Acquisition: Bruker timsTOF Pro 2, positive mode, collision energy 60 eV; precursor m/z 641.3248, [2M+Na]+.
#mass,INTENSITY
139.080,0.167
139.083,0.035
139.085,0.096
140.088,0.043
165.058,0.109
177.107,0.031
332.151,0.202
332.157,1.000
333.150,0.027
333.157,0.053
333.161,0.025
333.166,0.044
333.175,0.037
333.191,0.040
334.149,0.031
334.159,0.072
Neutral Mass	309.1664
Formula	C13H22F3N3O2
Groups	amide, urea, trifluoromethyl
Smiles	CC(NC(=O)NC(C1CCCC1)C(F)(F)F)C(=O)N(C)C
